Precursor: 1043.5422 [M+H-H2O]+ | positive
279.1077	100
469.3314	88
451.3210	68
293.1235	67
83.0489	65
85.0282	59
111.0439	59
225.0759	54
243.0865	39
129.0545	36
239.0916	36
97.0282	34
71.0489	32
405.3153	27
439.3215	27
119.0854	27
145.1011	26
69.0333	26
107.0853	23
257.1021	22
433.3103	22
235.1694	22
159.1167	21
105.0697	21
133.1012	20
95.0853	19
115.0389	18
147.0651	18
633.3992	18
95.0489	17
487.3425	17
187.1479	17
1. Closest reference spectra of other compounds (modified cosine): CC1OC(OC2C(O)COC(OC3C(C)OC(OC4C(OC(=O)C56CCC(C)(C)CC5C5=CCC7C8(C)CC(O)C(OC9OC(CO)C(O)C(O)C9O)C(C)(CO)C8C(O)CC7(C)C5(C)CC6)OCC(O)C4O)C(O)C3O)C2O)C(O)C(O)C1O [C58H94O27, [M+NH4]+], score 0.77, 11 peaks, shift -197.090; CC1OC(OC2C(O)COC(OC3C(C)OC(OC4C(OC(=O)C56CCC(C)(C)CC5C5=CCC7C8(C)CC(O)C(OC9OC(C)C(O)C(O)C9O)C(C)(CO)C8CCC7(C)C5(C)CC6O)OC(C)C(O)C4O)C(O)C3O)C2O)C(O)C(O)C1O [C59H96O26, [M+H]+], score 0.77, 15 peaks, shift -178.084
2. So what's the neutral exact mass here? 1060.5454
3. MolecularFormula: C52H84O22
4. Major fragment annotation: 469.3314 C30H45O4+, 451.3210 C30H43O3+, 293.1235 C12H21O8+, 279.1077 C11H19O8+, 243.0865 C11H15O6+, 111.0439 C6H7O2+, 85.0282 C4H5O2+, 83.0489 C5H7O+
5. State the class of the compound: Triterpenoids
6. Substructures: ester; alcohol; glycoside
7. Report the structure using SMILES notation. CC1OC(OC2C(O)COC(OC3C(C)OC(OC4C(OC(=O)C56CCC(C)(C)CC5C5=CCC7C8(C)CC(O)C(O)C(C)(CO)C8C(O)CC7(C)C5(C)CC6)OCC(O)C4O)C(O)C3O)C2O)C(O)C(O)C1O
8. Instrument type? Orbitrap ID-X, MSn scans merged into one pseudo-MS2
9. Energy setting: stepped or merged NCE 15/20/40/60
